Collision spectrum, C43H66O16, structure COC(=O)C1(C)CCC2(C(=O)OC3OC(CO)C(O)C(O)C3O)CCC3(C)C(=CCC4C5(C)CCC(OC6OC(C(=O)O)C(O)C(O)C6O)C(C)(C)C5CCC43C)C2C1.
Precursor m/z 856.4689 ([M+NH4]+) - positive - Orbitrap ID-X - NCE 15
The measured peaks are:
abundant (>30%): m/z 483.3474, 191.1796
less abundant (5-30%): m/z 180.0869, 437.3428, 247.1696, 291.1588
